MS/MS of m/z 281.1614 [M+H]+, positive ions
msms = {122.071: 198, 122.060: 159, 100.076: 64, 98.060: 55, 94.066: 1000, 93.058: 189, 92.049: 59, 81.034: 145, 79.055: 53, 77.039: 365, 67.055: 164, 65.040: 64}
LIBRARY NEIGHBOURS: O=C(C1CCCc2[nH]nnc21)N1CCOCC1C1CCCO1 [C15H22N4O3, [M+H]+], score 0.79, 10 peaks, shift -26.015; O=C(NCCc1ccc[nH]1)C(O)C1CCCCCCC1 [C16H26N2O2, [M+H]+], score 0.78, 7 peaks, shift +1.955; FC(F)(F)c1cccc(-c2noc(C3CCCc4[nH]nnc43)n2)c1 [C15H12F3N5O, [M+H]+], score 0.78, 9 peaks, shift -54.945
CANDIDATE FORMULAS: C13H20N4O3 (+2.1 ppm), C11H25N2O4P (-3.8 ppm), C12H25ClN2O3 (-4.5 ppm); 12 CHNOPSFCl formulas within 10 ppm
FORMULA: C13H20N4O3
FRAGMENTS: 122.071 C6H8N3+; 122.060 C7H8NO+; 94.066 C6H8N+; 93.058 C6H7N+; 67.055 C5H7+
SMILES: COCC1CN(C(=O)C2CCCc3[nH]nnc32)CCO1
INSTRUMENT: Bruker timsTOF Pro 2
COLLISION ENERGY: 60 eV
CCS: 162.4
